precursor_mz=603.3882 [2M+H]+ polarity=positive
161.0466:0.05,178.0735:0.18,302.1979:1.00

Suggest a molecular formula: C16H23N5O. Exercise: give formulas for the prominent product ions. 302.1979 C16H24N5O+, 178.0735 C7H8N5O+, 161.0466 C7H5N4O+. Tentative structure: Cc1ccnc2nc(C(=O)NCC3CCCCCCC3)nn12. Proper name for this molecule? N-(cyclooctylmethyl)-7-methyl-[1,2,4]triazolo[1,5-a]pyrimidine-2-carboxamide. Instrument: Bruker timsTOF Pro 2. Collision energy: 20/40/60 eV combined. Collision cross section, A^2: 251.0.
